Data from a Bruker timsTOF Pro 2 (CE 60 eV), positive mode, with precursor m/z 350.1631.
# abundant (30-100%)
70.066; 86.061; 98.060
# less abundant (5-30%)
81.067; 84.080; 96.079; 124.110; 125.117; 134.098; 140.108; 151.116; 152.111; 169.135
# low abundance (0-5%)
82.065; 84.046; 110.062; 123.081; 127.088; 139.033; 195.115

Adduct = [M+Na]+
Neutral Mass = 327.1747
Candidate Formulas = C19H22FN3O (-2.5 ppm), C13H27ClFN3O3 (+4.2 ppm), C17H27FNO2P (-7.5 ppm), C16H26ClN3O2 (+7.7 ppm), C15H26N3O3P (+8.3 ppm); 30 CHNOPSFCl formulas within 10 ppm
Formula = C19H22FN3O
Precursor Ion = C19H22FN3NaO+
Rdbe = 10
Smiles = Cc1cc(C2CCN(C(=O)C3CCc4cc(F)ccc43)CC2)[nH]n1
